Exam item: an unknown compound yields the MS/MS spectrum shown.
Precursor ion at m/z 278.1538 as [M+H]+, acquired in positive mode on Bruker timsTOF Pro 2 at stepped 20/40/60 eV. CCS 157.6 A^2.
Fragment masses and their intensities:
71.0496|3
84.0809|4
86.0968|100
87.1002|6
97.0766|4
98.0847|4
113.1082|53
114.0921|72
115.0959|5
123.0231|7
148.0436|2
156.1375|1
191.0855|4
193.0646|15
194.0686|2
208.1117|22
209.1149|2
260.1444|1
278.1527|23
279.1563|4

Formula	C11H23N3O3S
Smiles	CC(C)C(=O)NCCNS(=O)(=O)N1CCCCC1
